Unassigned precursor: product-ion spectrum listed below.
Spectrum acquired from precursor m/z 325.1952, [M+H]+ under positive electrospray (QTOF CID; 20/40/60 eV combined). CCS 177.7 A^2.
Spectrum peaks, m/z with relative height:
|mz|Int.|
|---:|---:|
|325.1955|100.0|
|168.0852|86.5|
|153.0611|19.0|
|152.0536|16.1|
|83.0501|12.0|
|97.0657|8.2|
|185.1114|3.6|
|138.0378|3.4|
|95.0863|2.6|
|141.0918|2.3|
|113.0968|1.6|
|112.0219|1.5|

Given [M+H]+, one obtains M = 325.1952 - 1.0073 = 324.1879 Da.
Note: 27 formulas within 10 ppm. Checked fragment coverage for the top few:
C17H28N2O2S +2.4 ppm, 100%
C15H30FO4P +4.2 ppm, 19%
C10H25FN8OS +7.1 ppm, 88%
C12H26F2N6S -8.8 ppm, 74%
C15H27F3N2S +9.9 ppm, 72%
Fragment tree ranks C17H28N2O2S first (+2.4 ppm, RDBE 5).
Major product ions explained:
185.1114 C9H17N2S+, loss of C8H12O2
168.0852 C9H14NS+, loss of C8H15NO2
153.0611 C8H11NS+, loss of C9H18NO2
152.0536 C8H10NS+, loss of C9H19NO2
138.0378 C7H8NS+, loss of C10H21NO2
97.0657 C6H9O+, loss of C11H20N2OS
83.0501 C5H7O+, loss of C12H22N2OS
Fragment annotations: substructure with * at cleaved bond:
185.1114 *NC(C)c1nc(C(C)(C)C)cs1
168.0852 *C(C)c1nc(C(C)(C)C)cs1
138.0378 *c1nc(C(C)(C)C)cs1
97.0657 *C(*)C1CCOCC1
Taken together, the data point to CC(NC(=O)C(C)C1CCOCC1)c1nc(C(C)(C)C)cs1 (C17H28N2O2S).
